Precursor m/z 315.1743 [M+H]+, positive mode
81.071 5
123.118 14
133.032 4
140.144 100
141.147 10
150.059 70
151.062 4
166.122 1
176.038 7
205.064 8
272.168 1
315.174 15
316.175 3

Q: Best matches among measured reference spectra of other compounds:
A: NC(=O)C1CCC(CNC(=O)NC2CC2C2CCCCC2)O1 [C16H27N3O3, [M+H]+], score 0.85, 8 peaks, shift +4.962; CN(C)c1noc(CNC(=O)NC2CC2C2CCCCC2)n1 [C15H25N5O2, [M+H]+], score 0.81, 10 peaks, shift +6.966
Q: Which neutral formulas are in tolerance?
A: C15H24ClFN4 (-1.0 ppm), C15H26N2O3S (+1.9 ppm), C13H28FO5P (+3.8 ppm), C11H25F2N4O2P (-4.1 ppm), C11H26N2O8 (-6.0 ppm); 32 CHNOPSFCl formulas within 10 ppm
Q: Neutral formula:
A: C15H26N2O3S
Q: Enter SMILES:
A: O=C(NCC1CCCS1(=O)=O)NC1CC1C1CCCCC1
Q: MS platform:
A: Bruker timsTOF Pro 2
Q: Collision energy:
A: 20 eV
Q: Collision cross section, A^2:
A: 174.9
